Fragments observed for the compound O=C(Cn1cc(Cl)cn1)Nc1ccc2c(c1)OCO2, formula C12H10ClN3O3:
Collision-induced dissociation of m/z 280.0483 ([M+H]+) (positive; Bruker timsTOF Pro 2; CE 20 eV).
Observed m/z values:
> 30 %: [115.006 [C4H4ClN2+], 280.048 [C12H11ClN3O3+], 262.038 [C12H9ClN3O2+]]
5–30 %: [150.056 [C8H8NO2+], 178.051 [C9H8NO3+], 148.041 [C8H6NO2+], 138.055 [C7H8NO2+]]
≤ 5 %: [137.047, 120.045 [C7H6NO+]]
Ion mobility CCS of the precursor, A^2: 161.7
